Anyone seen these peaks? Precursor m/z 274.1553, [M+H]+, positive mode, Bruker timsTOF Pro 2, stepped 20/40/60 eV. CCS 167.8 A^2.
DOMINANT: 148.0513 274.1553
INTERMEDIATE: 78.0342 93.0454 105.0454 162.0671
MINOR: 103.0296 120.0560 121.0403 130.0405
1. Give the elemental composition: C15H19N3O2
2. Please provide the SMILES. CC1CCC(O)(Cn2cnc3cnccc3c2=O)CC1
